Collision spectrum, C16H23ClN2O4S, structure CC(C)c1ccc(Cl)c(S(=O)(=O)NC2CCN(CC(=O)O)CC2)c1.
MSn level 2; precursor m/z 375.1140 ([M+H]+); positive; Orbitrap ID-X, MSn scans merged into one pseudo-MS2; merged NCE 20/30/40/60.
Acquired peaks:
major at m/z 55.054 / 88.039 / 142.086 / 375.114.
moderate at m/z 42.034 / 60.044 / 96.081 / 114.091.
